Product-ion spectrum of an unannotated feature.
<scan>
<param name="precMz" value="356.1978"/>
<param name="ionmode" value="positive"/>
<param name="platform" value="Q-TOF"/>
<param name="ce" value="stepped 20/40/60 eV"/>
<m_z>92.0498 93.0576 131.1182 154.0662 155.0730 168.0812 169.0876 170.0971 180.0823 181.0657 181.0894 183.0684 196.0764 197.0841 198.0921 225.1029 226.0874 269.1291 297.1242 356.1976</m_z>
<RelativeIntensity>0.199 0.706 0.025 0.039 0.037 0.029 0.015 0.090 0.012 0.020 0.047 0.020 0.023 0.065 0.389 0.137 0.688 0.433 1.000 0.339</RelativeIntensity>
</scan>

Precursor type [M+H]+; M(neutral) = 356.1978 - 1.0073 = 355.1905 Da.
At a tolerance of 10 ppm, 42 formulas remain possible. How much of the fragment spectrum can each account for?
C12H27ClFN7O2 +1.8 ppm, 86%
C11H27FN7O3P +2.3 ppm, 90%
C20H25N3O3 +2.6 ppm, 98%
Highest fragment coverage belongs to C20H25N3O3, which deviates by +2.6 ppm and has RDBE 10.
Annotated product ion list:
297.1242 C17H17N2O3+, loss of C3H9N
269.1291 C16H17N2O2+, loss of C4H9NO
226.0874 C14H12NO2+, loss of C6H14N2O
198.0921 C13H12NO+, loss of C7H14N2O2
93.0576 C6H7N+, loss of C14H19N2O3
Putative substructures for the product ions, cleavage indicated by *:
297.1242 *C(=O)C(C)NC(=O)Cc1cccc(OCc2cccnc2)c1
269.1291 *C(C)NC(=O)Cc1cccc(OCc2cccnc2)c1
226.0874 *C(=O)Cc1cccc(OCc2cccnc2)c1
198.0921 *Cc1cccc(OCc2cccnc2)c1
Result: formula C20H25N3O3, SMILES CCN(C)C(=O)C(C)NC(=O)Cc1cccc(OCc2cccnc2)c1
